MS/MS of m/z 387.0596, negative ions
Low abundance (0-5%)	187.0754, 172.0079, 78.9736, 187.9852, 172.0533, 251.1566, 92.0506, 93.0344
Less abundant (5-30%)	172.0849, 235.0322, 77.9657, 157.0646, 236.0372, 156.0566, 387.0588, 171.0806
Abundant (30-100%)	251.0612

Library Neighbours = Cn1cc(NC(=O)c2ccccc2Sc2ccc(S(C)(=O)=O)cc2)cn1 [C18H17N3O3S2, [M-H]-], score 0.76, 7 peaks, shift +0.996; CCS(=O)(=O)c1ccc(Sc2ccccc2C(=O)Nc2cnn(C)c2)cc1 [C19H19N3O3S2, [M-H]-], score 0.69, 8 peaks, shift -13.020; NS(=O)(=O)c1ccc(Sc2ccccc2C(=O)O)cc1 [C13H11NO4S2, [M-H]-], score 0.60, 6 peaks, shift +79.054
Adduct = [M-H]-
Candidate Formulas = C17H16N4O3S2 (+1.3 ppm), C12H17ClN8OS2 (+3.5 ppm), C9H12F4N8O3S (-5.3 ppm), C14H22Cl2O8 (-5.9 ppm), C16H15F3N2O4S (-9.2 ppm); 213 CHNOPSFCl formulas within 10 ppm
Formula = C17H16N4O3S2
Smiles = c1cc(NC(=O)c2ccccc2Sc2ccc(S(N)(=O)=O)cc2)nn1C
Instrument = Bruker timsTOF Pro 2
Collision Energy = stepped 20/40/60 eV
Ccs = 180.8
